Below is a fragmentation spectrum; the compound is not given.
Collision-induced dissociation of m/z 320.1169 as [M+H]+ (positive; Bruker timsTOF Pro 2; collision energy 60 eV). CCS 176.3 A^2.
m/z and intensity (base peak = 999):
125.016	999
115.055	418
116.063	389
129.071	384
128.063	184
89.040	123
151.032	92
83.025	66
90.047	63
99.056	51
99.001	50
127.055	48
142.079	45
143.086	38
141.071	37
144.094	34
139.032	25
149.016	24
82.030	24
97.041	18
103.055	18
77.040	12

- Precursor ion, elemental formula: C16H19ClN3O2+
- What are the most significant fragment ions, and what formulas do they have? 125.016 C7H6Cl+, 116.063 C9H8+, 115.055 C9H7+
- Which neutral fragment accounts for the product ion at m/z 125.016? C9H13N3O2
- Are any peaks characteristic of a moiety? 125.016 = chlorobenzyl
- What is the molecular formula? C16H18ClN3O2
- Index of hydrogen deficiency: 9
- Functional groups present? amide; benzene ring; piperidine; aryl chloride
- Deduced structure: Cc1nnc(CC(=O)N2CCCCC2c2cccc(Cl)c2)o1
